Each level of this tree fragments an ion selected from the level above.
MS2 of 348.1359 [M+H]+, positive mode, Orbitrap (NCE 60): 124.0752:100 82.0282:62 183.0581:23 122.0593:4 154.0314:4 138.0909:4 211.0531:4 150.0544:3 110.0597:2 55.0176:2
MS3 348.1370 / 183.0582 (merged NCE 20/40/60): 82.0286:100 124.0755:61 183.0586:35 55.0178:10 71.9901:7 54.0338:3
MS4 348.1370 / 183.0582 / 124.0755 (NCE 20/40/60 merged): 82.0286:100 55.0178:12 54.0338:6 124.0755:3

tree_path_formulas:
C17H22N3O3S+, minus C9H11NO2 gives C8H11N2OS+, minus CHNS gives C7H10NO+
1. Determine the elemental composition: C17H21N3O3S
2. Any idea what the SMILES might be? CCCc1cc(=O)nc(SCC(=O)Nc2ccc(OCC)cc2)[nH]1
